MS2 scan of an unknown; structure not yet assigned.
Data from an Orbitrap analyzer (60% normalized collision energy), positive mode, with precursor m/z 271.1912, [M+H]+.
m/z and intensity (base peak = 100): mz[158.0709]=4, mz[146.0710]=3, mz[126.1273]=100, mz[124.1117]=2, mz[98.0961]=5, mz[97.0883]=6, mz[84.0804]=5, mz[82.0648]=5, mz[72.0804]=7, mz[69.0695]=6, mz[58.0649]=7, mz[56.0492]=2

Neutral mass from [M+H]+: 271.1912 - 1.0073 = 270.1839 Da.
Considering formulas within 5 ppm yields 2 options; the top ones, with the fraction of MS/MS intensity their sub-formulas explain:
C16H22N4 -1.9 ppm, 100%
C15H26O4 +3.0 ppm, 4%
Result: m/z 126.1273 explained (C8H16N+, C16H22N4); not explained (C15H26O4).
Best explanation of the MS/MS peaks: C16H22N4 (-1.9 ppm, RDBE 8).
Here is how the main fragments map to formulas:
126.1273 C8H16N+, loss of C8H7N3
97.0883 C6H11N+, loss of C10H12N3
72.0804 C4H10N+, loss of C12H13N3
69.0695 C5H9+, loss of C11H14N4
58.0649 C3H8N+, loss of C13H15N3
Bond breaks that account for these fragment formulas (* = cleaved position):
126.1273 *CC1CCN(CC)CC1
Structure: CCN1CCC(CNc2ncnc3ccccc23)CC1 (C16H22N4).
